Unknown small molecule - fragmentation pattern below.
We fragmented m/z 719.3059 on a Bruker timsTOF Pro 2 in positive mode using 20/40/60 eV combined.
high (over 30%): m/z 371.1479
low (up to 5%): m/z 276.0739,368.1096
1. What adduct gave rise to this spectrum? [2M+Na]+
2. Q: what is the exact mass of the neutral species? 348.1586
3. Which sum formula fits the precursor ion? C40H40N8NaO4+
4. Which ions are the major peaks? 371.1479 C20H20N4NaO2+
5. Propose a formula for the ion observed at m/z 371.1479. C20H20N4NaO2+
6. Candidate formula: C20H20N4O2
7. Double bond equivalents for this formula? 13
8. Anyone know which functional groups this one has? amide; benzene ring; pyridine
9. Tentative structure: Cc1ccc(C(=O)Nc2ccccc2C(=O)NCc2cccnc2)n1C
